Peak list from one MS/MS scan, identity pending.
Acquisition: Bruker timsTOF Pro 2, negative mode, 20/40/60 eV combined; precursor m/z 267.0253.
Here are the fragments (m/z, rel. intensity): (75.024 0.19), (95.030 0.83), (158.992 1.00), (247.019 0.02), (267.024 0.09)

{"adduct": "[M-H]-", "formula": "C11H9FN2O3S", "rdbe": "8", "groups": "phenol; aniline nitrogen; sulfonamide; benzene ring; pyridine; aryl fluoride", "smiles": "O=S(=O)(Nc1cccnc1O)c1ccccc1F", "name": "2-fluoro-N-(2-hydroxypyridin-3-yl)benzene-1-sulfonamide"}
